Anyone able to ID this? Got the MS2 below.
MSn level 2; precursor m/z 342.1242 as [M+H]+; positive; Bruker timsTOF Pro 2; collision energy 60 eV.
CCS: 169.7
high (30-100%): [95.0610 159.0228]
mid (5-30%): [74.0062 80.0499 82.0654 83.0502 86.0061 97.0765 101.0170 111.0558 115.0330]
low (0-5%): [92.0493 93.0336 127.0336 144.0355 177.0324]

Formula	C13H19N5O4S
Name	1,2-dimethyl-N-{[(2R,5S)-5-(3-methyl-1,2,4-oxadiazol-5-yl)oxolan-2-yl]methyl}-1H-imidazole-4-sulfonamide
Smiles	Cc1noc(C2CCC(CNS(=O)(=O)c3cn(C)c(C)n3)O2)n1
